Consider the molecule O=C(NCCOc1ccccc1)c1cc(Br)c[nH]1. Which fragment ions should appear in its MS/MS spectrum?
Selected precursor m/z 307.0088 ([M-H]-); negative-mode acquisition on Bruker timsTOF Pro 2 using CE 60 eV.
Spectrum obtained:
(182.956, 5) = C6H4BrN2-
(168.941, 45) = C5H2BrN2-
(143.946, 3) = C4H3BrN-
(93.035, 100) = C6H5O-
(78.920, 33) = Br-
